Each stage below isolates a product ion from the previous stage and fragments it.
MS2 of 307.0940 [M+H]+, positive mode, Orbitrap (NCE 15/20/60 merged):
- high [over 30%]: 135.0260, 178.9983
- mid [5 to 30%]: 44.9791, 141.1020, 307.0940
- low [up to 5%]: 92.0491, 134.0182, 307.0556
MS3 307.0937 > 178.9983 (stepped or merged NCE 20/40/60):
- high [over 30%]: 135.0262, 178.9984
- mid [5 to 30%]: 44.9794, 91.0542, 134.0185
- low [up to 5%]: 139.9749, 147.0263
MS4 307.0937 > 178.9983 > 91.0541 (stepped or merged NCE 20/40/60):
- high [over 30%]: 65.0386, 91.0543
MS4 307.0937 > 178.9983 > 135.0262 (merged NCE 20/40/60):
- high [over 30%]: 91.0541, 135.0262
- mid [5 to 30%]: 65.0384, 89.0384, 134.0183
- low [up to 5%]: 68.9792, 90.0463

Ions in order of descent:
C15H19N2OS2+ -(C6H12N2O)-> C9H7S2+ -(CS)-> C8H7S+
1. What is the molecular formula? C15H18N2OS2
2. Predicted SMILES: O=C(NCc1cc(-c2ccsc2)cs1)NC1CCCC1
